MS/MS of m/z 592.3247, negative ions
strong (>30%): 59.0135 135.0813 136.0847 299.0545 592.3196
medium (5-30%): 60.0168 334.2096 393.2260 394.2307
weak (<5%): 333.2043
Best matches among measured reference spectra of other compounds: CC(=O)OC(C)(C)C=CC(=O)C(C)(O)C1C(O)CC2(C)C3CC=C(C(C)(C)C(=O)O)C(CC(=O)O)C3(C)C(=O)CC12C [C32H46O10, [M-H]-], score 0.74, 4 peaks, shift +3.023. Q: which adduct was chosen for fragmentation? [M]-. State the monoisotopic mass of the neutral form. 592.3247. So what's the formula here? C32H48O10. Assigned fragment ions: 393.2260 C22H33O6-, 333.2043 C20H29O4-, 135.0813 C9H11O-, 59.0135 C2H3O2-. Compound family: Lipids and lipid-like molecules > Prenol lipids > Triterpenoids. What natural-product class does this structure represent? Terpenoids; Triterpenoids. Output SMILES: CC(=O)OC(C)(C)CCC(=O)C(C)(O)C1C(O)CC2(C)C3CC=C(C(C)(C)C(=O)O)C(CC(=O)O)C3(C)C(=O)CC12C. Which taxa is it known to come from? Trichosanthes cucumeroides. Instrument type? Orbitrap ID-X. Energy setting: NCE 20%.
